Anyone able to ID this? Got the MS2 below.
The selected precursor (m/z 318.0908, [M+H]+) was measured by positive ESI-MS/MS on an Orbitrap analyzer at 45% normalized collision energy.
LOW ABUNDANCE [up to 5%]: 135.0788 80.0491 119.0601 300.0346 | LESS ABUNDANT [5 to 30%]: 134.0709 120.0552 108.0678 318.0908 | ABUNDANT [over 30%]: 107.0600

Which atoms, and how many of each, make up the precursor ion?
C15H16N3O3S+
Interpreted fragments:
135.0788 C7H9N3+; 134.0709 C7H8N3+; 120.0552 C6H6N3+; 108.0678 C6H8N2+; 107.0600 C6H7N2+
Deduce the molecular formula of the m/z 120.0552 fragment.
C6H6N3+
Neutral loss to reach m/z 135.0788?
C8H7O3S
Formula:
C15H15N3O3S
Index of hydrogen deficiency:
10
Groups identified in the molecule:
ketone, sulfonamide, benzene ring, pyrimidine
Canonical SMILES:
CC(=O)c1ccc(S(=O)(=O)N2CCc3ncncc3C2)cc1
